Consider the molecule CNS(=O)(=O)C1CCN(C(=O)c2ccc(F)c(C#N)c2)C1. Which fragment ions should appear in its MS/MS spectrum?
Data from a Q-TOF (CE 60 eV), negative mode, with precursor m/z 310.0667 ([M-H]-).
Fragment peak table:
large [30-100%]	93.997 [CH4NO2S-] 63.963 [O2S-] 64.971 [HO2S-] 100.019 [C7H2N-]
medium [5-30%]	120.025 [C7H3FN-] 74.004
CCS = 166.6
